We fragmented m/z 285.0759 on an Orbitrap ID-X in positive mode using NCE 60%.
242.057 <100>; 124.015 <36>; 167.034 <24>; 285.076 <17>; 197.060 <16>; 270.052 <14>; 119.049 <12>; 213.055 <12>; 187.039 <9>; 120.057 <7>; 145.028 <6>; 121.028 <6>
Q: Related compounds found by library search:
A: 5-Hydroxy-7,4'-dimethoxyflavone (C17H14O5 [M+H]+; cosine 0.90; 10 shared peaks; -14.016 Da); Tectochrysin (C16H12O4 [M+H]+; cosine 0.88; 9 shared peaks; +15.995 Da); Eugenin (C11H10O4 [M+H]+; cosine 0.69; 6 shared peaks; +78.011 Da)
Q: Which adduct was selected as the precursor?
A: [M+H]+
Q: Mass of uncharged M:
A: 284.0685
Q: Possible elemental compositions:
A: C16H12O5 (+0.5 ppm), C9H18ClN2O4P (-2.3 ppm), C9H9F5N4O (-3.6 ppm); 20 CHNOPSFCl formulas within 5 ppm
Q: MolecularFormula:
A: C16H12O5
Q: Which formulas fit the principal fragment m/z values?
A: 270.052 C15H10O5+; 242.057 C14H10O4+; 119.049 C8H7O+
Q: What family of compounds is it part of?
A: Phenylpropanoids and polyketides > Flavonoids > O-methylated flavonoids
Q: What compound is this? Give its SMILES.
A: COc1cc(O)c2c(=O)cc(-c3ccc(O)cc3)oc2c1
Q: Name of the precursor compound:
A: Genkwanin
Q: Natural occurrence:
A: Salvia rosmarinus, Daphne genkwa, Salvia yosgadensis, Salvia stenophylla and 88 more
